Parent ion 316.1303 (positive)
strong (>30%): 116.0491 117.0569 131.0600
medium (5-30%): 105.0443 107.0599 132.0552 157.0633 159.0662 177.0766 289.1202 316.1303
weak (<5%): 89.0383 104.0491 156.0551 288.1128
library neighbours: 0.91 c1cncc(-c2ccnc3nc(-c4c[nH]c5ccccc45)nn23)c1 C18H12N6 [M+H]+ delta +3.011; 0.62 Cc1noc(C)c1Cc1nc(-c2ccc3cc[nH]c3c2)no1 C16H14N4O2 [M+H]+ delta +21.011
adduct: [M+H]+
candidate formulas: C17H13N7 (-0.7 ppm), C9H23ClN5O3P (+1.0 ppm), C14H14FN7O (-4.3 ppm); 20 CHNOPSFCl formulas within 5 ppm
formula: C17H13N7
groups: benzene ring; indole; pyrazole; pyrimidine
smiles: Cn1nccc1-c1ccnc2nc(-c3c[nH]c4ccccc34)nn12
name: 2-(1H-indol-3-yl)-7-(1-methyl-1H-pyrazol-5-yl)[1,2,4]triazolo[1,5-a]pyrimidine
instrument: Orbitrap ID-X
collision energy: NCE 60
